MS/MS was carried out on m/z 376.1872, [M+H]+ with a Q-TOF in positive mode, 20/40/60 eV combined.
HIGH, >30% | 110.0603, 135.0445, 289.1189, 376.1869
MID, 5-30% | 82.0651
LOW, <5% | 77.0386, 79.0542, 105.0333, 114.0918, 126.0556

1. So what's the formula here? C19H25N3O5
2. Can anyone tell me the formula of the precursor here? C19H26N3O5+
3. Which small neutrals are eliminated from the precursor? C4H9NO (morpholine) to 289.1189
4. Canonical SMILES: O1CCN(CCN2CC(C(=O)NCc3cccc4c3OCO4)CC2=O)CC1
